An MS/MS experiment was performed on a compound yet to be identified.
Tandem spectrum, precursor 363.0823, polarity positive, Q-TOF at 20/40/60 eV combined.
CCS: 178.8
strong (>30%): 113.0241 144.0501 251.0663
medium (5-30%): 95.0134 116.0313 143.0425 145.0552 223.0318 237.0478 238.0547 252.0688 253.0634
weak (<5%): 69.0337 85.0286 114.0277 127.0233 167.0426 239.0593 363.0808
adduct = [M+H]+
neutral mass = 362.0748
formula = C14H16F2N2O5S
smiles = CCCS(=O)(=O)Nc1cc(NC(=O)C2(C(=O)O)CC2)c(F)cc1F
